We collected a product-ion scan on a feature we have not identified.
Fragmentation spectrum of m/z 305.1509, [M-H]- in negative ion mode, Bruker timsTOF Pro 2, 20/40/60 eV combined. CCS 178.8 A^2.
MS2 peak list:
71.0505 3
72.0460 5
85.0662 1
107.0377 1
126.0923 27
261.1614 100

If [M-H]- is correct, the neutral compound is 305.1509 + 1.0073 = 306.1582 Da.
A 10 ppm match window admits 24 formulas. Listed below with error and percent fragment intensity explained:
C16H22N2O4 +0.7 ppm, 100%
C9H22N8O2S -1.5 ppm, 100%
C13H23FN2O5 -3.0 ppm, 100%
C11H23ClN6O2 +3.5 ppm, 100%
C10H23N6O3P +4.1 ppm, 100%
Parsimony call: C16H22N2O4 (+0.7 ppm, RDBE 7) beats C9H22N8O2S, which covers the fragments equally but needs more heteroatom kinds.
Proposed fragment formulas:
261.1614 C15H21N2O2-, loss of carbon dioxide (CO2)
126.0923 C7H12NO-, loss of C9H9NO3
72.0460 C3H6NO-, loss of C13H15NO3
Explained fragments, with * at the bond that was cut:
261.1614 *C(C)C(=O)NC1CCN(c2ccccc2OC)CC1
72.0460 *NC(=O)C(*)C
Pretty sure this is COc1ccccc1N1CCC(NC(=O)C(C)C(=O)O)CC1 - formula checks out as C16H22N2O4.
A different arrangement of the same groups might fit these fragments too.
